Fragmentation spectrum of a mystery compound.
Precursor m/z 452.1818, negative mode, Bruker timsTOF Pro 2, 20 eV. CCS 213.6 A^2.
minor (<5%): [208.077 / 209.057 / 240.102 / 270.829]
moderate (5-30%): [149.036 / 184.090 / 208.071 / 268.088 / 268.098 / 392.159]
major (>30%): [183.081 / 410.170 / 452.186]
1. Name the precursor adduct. [M+CH3COO]-
2. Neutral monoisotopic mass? 393.1689
3. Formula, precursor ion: C24H26N3O6-
4. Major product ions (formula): 392.159 C22H22N3O4-, 240.102 C15H14NO2-, 209.057 C9H9N2O4-, 208.077 C14H10NO-, 208.071 C9H10N3O3-, 183.081 C13H11O-, 149.036 C7H5N2O2-
5. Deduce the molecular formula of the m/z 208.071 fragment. C9H10N3O3-
6. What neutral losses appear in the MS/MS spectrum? C2H4O2 (acetic acid from the adduct) to 392.159
7. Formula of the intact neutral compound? C22H23N3O4
8. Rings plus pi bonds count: 13
9. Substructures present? amide; alcohol; benzene ring; pyrrolidine
10. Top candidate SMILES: N1(C(=O)COc2ccccc2Cc2ccccc2)CC(O)CC1c1nnc(C)o1
